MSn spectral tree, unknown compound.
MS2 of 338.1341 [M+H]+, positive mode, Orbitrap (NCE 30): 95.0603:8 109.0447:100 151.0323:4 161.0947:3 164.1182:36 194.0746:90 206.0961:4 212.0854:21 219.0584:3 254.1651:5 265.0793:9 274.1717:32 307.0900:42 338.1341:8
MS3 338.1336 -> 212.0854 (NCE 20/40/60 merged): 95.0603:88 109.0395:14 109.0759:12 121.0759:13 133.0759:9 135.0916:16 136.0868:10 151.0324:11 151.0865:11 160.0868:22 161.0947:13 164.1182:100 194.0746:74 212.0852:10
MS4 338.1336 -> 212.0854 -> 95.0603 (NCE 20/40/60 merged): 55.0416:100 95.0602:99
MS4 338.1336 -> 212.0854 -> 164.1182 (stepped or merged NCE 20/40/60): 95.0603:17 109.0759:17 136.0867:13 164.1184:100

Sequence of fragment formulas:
C16H21FN3O2S+ -(C7H7FO)-> C9H14N3OS+ -(C4H7NOS)-> C5H7N2+
C16H21FN3O2S+ -(C7H7FO)-> C9H14N3OS+ -(OS)-> C9H14N3+
1. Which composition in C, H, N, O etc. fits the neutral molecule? C16H20FN3O2S
2. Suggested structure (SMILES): Cn1ccc(C2CCCN(S(=O)(=O)Cc3ccccc3F)C2)n1
